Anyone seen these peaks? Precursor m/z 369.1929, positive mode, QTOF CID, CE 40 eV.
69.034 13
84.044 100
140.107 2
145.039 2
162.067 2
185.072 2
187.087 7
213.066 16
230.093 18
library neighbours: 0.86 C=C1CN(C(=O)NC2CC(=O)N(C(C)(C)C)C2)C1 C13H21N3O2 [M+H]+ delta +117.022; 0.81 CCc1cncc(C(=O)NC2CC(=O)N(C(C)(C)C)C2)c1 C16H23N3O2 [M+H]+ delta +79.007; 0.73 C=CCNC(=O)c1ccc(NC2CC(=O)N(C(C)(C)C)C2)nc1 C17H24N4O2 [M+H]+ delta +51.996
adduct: [M+H]+
formula: C20H24N4O3
smiles: CC(C)(C)N1CC(NC(=O)c2cccc(-c3noc(C4CC4)n3)c2)CC1=O
